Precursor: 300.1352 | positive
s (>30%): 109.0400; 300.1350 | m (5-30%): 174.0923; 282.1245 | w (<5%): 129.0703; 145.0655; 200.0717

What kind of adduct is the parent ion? [M+H]+
Monoisotopic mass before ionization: 299.1270
Assigned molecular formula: C16H17N3O3
Major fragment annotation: 282.1245 C16H16N3O2+, 174.0923 C11H12NO+, 109.0400 C5H5N2O+
From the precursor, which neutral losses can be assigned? H2O (water) to 282.1245
Write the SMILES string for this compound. Cn1cc(C(=O)N2CC(C(=O)O)C(c3ccccc3)C2)cn1
Instrument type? Bruker timsTOF Pro 2
Collision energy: 20 eV
CCS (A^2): 171.5
